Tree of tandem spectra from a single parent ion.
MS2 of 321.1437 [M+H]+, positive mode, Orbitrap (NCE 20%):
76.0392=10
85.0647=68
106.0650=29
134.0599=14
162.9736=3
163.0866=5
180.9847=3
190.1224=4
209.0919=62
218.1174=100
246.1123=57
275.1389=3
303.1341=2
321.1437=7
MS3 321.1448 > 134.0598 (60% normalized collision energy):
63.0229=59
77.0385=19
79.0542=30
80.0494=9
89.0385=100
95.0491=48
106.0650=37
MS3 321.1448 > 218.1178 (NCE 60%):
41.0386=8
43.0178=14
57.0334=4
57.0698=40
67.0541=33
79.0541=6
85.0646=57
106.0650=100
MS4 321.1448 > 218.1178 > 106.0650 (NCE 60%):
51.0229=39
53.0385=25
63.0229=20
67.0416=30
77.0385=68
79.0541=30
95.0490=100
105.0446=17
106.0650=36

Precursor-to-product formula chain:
C16H21N2O5+ -(C8H13NO4)-> C8H8NO+
C16H21N2O5+ -(C3H5NO3)-> C13H16NO2+ -(C6H8O2)-> C7H8N+
Top-ranked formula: C16H20N2O5
Proposed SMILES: O=C(O)CNC(=O)Cc1ccc(NC(=O)C2CCCCO2)cc1
